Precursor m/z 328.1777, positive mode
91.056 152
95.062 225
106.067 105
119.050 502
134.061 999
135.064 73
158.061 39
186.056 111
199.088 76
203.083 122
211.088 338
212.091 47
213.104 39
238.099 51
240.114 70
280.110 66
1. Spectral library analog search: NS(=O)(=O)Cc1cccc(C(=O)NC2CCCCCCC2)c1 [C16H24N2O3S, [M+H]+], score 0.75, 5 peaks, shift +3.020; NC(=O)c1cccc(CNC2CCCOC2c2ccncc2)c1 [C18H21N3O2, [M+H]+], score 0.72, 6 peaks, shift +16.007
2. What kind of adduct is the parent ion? [M+H]+
3. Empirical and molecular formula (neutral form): C17H21N5O2
4. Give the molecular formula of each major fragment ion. 211.088 C13H11N2O+, 134.061 C8H8NO+, 119.050 C8H7O+, 95.062 C5H7N2+, 91.056 C7H7+
5. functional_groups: amide, lactam, secondary amine, benzene ring, pyrazole
6. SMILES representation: CN1C(=O)CC(NCc2cccc(C(N)=O)c2)C1c1ccnn1C
7. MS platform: Bruker timsTOF Pro 2
8. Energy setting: 40 eV
9. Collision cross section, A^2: 172.4
